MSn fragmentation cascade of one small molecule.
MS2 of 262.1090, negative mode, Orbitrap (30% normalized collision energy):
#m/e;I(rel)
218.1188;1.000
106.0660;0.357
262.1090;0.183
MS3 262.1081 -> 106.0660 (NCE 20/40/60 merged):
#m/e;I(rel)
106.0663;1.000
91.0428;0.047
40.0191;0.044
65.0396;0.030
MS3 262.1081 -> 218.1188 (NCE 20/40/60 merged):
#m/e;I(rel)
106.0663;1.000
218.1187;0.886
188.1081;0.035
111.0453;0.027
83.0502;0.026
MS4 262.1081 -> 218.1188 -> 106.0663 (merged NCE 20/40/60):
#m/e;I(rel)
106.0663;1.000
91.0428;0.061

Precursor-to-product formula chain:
C14H16NO4- -(C7H8O4)-> C7H8N-
C14H16NO4- -(CO2)-> C13H16NO2- -(C6H8O2)-> C7H8N-
Question: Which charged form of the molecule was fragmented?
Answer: [M-H]-
Question: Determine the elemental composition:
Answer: C14H17NO4
Question: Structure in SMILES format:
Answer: Cc1cc(NC(=O)C2CCOCC2)ccc1C(=O)O
